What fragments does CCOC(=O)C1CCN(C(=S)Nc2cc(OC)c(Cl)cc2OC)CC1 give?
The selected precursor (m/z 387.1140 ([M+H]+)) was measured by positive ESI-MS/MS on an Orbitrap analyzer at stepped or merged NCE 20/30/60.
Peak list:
SMALL PEAKS [≤ 5 %]	93.0572
MID-SIZE PEAKS [5–30 %]	214.9803; 126.0370; 387.1136; 199.9566; 69.0697; 71.9902; 56.0494; 154.0317; 67.0541; 230.0034; 94.0650
BIG PEAKS [> 30 %]	200.0737; 158.1172; 84.0806; 112.0754
